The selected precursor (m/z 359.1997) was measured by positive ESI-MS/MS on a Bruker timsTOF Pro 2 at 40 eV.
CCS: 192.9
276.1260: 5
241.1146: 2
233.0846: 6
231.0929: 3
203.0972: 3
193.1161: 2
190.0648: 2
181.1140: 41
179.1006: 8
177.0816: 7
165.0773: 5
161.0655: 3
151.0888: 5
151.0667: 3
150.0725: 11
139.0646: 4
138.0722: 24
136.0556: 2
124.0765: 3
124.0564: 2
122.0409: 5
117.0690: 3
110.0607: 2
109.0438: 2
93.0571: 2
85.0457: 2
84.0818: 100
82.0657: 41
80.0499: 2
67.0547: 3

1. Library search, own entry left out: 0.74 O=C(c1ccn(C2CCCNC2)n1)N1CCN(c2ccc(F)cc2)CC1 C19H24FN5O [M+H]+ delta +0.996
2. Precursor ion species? [M+H]+
3. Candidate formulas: C18H23FN6O (+1.9 ppm), C17H27F5O2 (-1.9 ppm), C10H24F2N8O4 (+10.0 ppm); 52 CHNOPSFCl formulas within 10 ppm
4. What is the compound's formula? C18H23FN6O
5. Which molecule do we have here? 1-(4-fluorophenyl)-4-[1-(piperidin-4-yl)-1H-1,2,3-triazole-4-carbonyl]piperazine
6. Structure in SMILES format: c1cc(F)ccc1N1CCN(C(=O)c2cn(C3CCNCC3)nn2)CC1
